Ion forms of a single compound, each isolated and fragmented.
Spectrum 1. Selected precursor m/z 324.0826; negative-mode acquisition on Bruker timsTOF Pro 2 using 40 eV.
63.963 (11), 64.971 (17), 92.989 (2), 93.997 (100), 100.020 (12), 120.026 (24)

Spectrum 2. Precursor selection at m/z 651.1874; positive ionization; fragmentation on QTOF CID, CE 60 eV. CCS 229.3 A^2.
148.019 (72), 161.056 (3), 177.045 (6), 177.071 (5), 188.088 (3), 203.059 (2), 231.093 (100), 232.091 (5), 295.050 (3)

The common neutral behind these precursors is 325.0899 from 324.0826 as [M-H]-; 325.0901 from 651.1874 as [2M+H]+.
Write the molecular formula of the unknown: C14H16FN3O3S. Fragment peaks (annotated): from the [2M+H]+ precursor, 231.093 C13H12FN2O+; 177.071 C11H10FO+; 148.019 C8H3FNO+. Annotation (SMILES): CNS(=O)(=O)C1CCCN(C(=O)c2ccc(F)c(C#N)c2)C1.
